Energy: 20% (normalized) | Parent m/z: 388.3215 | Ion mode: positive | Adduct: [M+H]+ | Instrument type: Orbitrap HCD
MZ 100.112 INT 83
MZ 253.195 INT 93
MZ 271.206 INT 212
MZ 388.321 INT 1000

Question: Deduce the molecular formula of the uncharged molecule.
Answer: C25H41NO2
Question: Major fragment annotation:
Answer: 271.206 C19H27O+; 253.195 C19H25+; 100.112 C6H14N+
Question: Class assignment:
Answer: Androstane steroids
Question: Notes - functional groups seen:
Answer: ketone, tertiary amine, steroid-type tetracycle
Question: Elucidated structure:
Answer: CCN(CC)CCOC1CCC2(C)C(=CCC3C4CCC(=O)C4(C)CCC32)C1
